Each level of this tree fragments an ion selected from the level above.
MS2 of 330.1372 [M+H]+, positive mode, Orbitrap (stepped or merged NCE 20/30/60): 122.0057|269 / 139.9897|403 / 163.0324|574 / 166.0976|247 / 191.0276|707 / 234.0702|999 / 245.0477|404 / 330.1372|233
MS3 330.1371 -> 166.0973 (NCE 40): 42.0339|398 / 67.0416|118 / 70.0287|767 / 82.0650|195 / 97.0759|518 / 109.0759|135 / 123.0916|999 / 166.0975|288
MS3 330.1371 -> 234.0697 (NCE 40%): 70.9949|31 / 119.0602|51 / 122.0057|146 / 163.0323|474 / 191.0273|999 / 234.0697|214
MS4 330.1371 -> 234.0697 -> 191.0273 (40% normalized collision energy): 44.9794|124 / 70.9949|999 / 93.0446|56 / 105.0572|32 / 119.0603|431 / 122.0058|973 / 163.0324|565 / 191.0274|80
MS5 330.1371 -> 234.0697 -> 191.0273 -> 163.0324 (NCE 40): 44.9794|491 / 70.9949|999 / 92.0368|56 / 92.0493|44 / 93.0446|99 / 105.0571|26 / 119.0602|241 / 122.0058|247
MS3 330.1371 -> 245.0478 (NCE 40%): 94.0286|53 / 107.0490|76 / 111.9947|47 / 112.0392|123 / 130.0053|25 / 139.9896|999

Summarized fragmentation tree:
C16H20N5OS+ -(C8H8N2S)-> C8H12N3O+
C16H20N5OS+ -(C5H8N2)-> C11H12N3OS+ -(C2H5N)-> C9H7N2OS+ -(CO)-> C8H7N2S+
C16H20N5OS+ -(C5H11N)-> C11H9N4OS+
FORMULA	C16H19N5OS
SMILES	Cc1cc(C)n(CCNC(=O)c2nc(-n3cccc3)sc2C)n1
